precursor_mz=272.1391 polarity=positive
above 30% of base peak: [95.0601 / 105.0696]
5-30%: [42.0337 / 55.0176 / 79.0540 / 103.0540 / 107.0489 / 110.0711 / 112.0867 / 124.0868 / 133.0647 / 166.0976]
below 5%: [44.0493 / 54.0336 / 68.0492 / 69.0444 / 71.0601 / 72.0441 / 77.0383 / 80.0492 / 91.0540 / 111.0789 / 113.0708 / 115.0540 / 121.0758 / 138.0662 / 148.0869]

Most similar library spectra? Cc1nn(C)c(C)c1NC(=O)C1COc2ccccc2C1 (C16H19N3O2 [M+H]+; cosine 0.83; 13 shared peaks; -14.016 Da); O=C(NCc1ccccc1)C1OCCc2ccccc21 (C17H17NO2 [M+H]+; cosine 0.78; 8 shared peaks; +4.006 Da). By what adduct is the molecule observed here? [M+H]+. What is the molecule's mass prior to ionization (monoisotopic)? 271.1321. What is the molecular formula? C15H17N3O2. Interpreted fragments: 133.0647 C9H9O+, 112.0867 C5H10N3+, 110.0711 C5H8N3+, 107.0489 C7H7O+, 105.0696 C8H9+, 95.0601 C5H7N2+, 79.0540 C6H7+, 42.0337 C2H4N+. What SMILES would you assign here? n1[nH]c(C)c(NC(=O)C2COc3ccccc3C2)c1C. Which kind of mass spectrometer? Orbitrap ID-X. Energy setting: NCE 60%.
